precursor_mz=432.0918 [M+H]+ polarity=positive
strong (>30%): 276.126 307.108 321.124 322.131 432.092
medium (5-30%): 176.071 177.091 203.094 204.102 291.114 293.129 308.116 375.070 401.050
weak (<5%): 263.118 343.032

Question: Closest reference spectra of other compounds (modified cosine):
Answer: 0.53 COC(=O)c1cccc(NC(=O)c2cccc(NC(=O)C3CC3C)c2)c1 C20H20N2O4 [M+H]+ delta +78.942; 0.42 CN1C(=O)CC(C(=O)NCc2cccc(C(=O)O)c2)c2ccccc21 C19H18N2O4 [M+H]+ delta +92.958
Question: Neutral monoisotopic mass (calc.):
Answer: 431.0845
Question: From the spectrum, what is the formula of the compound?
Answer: C20H22BrN3O3
Question: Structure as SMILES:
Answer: CNC(=O)N1N=C(c2ccc(Br)cc2)c2cc(OC)c(OC)cc2CC1C
Question: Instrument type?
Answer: Orbitrap ID-X
Question: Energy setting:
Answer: NCE 30%
